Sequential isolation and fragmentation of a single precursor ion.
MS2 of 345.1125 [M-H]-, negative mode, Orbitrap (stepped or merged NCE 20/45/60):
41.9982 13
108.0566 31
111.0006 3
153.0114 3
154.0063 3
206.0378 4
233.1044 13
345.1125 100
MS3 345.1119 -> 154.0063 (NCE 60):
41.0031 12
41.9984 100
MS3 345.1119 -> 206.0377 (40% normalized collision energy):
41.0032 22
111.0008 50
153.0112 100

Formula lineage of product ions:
C17H18ClN4O2- -(C10H13N3O)-> C7H5ClNO-
C17H18ClN4O2- -(C6H9N3O)-> C11H9ClNO-
formula	C17H19ClN4O2
name	4-chloro-N-[(3S,4S)-3-[(2-methylpyrimidin-4-yl)amino]oxan-4-yl]benzamide
smiles	Cc1nccc(NC2COCCC2NC(=O)c2ccc(Cl)cc2)n1
